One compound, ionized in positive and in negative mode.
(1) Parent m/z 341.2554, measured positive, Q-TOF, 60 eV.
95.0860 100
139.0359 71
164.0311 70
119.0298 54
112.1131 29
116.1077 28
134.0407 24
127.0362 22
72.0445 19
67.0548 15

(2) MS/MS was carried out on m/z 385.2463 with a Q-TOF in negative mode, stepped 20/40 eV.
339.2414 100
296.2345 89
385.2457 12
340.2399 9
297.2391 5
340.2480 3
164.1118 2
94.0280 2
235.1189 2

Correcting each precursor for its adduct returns 340.2481 from 341.2554 as [M+H]+; 340.2481 from 385.2463 as [M+HCOO]-.
Q: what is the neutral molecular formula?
C17H32N4O3
For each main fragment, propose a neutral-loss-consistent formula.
from the [M+HCOO]- precursor, 339.2414 C17H31N4O3-; 296.2345 C16H30N3O2-
Structure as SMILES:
CC1(C)CN(C2(CNC(=O)CCNC(N)=O)CCCCC2)CCO1
